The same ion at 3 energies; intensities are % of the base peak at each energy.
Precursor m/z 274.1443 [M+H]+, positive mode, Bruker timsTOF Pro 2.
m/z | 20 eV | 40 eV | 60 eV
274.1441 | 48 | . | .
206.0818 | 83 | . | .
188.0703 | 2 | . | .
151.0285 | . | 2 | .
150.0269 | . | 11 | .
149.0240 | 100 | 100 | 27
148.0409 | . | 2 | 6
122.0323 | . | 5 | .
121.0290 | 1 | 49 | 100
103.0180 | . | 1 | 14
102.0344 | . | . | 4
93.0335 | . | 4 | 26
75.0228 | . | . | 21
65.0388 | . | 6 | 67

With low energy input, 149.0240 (C8H5O3+) is the prominent product ion; with high energy input, 121.0290 (C7H5O2+) is.
Q: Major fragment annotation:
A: 206.0818 C11H12NO3+, 149.0240 C8H5O3+, 121.0290 C7H5O2+, 103.0180 C7H3O+, 93.0335 C6H5O+, 75.0228 C6H3+, 65.0388 C5H5+
Q: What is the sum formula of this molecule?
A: C16H19NO3
Q: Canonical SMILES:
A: C=CCN(C(=O)c1cccc(C(=O)O)c1)C1CCCC1
